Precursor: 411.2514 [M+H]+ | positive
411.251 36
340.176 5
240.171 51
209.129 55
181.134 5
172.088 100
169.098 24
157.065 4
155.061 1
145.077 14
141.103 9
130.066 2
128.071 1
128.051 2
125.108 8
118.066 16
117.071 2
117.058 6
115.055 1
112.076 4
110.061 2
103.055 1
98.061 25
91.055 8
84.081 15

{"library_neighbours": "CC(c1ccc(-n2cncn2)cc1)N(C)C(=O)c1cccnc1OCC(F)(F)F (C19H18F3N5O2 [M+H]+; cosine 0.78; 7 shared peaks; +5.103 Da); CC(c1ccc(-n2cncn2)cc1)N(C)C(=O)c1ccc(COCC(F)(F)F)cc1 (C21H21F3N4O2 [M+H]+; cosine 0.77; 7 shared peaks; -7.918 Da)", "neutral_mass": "410.2430", "candidate_formulas": "C21H35ClN4O2 (-1.8 ppm), C22H30N6O2 (+2.7 ppm), C24H36F2OS (-3.3 ppm); 61 CHNOPSFCl formulas within 10 ppm", "formula": "C22H30N6O2", "diagnostic_ions": "91.055 = benzyl/tropylium, 84.081 = tetrahydropyridinium (piperidine type)", "smiles": "CC(c1ccc(-n2cncn2)cc1)N(C)C(=O)C1CCCN(C(=O)N2CCCC2)C1", "name": "N-methyl-1-(pyrrolidine-1-carbonyl)-N-{1-[4-(1H-1,2,4-triazol-1-yl)phenyl]ethyl}piperidine-3-carboxamide", "instrument": "Bruker timsTOF Pro 2", "collision_energy": "stepped 20/40/60 eV", "ccs": "208.5"}
